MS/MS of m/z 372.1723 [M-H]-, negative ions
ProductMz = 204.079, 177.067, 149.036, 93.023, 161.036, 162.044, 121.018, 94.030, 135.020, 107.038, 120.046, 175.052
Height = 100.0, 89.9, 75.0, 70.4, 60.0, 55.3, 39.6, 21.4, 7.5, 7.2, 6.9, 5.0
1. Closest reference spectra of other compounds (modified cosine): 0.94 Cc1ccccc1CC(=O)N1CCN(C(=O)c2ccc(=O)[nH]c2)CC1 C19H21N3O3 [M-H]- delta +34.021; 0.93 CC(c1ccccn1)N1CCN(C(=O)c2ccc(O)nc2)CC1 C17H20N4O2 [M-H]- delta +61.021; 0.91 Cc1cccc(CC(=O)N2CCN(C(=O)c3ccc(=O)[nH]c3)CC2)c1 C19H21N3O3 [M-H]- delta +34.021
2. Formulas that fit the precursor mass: C23H23N3O2 (+1.5 ppm), C15H27F4N3OS (-4.1 ppm), C11H20F5N9 (+9.1 ppm), C15H24FN5O5 (+9.2 ppm); 68 CHNOPSFCl formulas within 10 ppm
3. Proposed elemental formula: C23H23N3O2
4. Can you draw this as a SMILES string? O=C(c1ccc(O)nc1)N1CCN(C(c2ccccc2)c2ccccc2)CC1
5. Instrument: Bruker timsTOF Pro 2
6. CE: 60 eV
7. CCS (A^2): 207.3
